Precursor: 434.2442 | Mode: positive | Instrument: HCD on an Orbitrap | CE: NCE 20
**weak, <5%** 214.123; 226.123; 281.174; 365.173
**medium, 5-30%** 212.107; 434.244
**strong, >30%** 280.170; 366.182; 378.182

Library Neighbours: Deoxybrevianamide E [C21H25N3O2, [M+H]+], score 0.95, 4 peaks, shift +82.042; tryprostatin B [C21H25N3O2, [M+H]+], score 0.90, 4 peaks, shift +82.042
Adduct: [M+H]+
Formula: C26H31N3O3
Groups: lactam, benzene ring, indole, piperazine, pyrrolidine
Smiles: C=CC(C)(C)c1[nH]c2cc3c(cc2c1CC1NC(=O)C2CCCN2C1=O)C=CC(C)(C)O3
Name: Asperversiamide F
